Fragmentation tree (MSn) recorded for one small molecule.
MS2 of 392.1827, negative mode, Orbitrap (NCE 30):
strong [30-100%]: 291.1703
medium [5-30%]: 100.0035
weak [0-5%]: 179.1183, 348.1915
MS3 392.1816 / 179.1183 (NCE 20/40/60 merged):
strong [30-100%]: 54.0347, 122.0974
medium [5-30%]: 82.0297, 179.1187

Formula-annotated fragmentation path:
C19H26N3O6-, minus C9H11NO5 gives C10H15N2O-
Which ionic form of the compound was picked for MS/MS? [M-H]-. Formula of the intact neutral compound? C19H27N3O6. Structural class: Organic acids and derivatives > Carboxylic acids and derivatives > Amino acids, peptides, and analogues. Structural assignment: O=C(O)CNC(=O)C1C(=O)N(C2CCCCC2)C(=O)N(C2CCCCC2)C1=O. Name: Daprodustat.
